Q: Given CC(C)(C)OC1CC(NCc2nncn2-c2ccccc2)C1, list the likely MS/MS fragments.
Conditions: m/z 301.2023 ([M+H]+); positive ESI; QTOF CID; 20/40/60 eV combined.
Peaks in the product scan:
Small, 0-5%: 77.040 / 91.055 | Medium, 5-30%: 100.077 | Large, 30-100%: 146.072 / 245.140
